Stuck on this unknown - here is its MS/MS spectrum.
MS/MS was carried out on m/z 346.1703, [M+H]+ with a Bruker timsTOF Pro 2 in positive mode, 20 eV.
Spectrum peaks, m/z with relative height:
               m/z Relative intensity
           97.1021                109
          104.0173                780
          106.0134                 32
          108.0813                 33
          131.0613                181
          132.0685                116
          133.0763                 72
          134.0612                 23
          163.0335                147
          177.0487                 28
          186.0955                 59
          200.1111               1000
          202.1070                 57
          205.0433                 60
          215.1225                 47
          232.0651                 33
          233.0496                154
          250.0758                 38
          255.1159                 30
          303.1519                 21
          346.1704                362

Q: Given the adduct [M+H]+, what is the neutral mass? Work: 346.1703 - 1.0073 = 345.1630 Da.
Got 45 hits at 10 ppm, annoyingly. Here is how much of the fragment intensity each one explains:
C14H24FN5O2S -1.3 ppm, 47%
C17H23N5OS +2.0 ppm, 53%
C15H28N3O2PS -2.8 ppm, 54%
C12H29FN3O3PS -6.1 ppm, 49%
Tie-break: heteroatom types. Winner C17H23N5OS (+2.0 ppm, RDBE 9); runner-up C15H28N3O2PS needs more element kinds.
Main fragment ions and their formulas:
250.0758 C10H12N5OS+, loss of C7H12
233.0496 C10H9N4OS+, loss of C7H15N
200.1111 C10H18NOS+, loss of C7H6N4
186.0955 C9H16NOS+, loss of C8H8N4
108.0813 C7H10N+, loss of C10H14N4OS
104.0173 C3H6NOS+, loss of C14H18N4
97.1021 C7H13+, loss of C10H11N5OS
Structure: CC1CCCCC1NC(=O)CSCc1nnnn1-c1ccccc1 (C17H23N5OS).
